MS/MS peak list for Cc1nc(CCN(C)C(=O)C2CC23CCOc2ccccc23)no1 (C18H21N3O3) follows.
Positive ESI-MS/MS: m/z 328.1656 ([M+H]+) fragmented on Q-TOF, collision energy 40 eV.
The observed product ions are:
# high [30-100%]
187.076	159.081	141.070	169.066	144.058	131.086
# mid [5-30%]
142.098	100.088
Ion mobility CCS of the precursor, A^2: 167.0
